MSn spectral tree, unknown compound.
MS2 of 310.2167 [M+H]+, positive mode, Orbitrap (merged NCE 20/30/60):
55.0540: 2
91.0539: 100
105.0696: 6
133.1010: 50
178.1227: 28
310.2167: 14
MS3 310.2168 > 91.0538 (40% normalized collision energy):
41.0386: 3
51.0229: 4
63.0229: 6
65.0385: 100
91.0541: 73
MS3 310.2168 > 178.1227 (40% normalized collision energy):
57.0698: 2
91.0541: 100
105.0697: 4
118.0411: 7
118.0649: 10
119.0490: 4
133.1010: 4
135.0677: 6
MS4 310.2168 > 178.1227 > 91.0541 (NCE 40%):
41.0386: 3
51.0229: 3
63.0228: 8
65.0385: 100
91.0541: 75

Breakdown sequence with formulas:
C21H28NO+ -(C14H21NO)-> C7H7+
C21H28NO+ -(C10H12)-> C11H16NO+ -(C4H9NO)-> C7H7+
formula: C21H27NO
smiles: CC(C)C(NC(=O)C(c1ccccc1)C(C)C)c1ccccc1
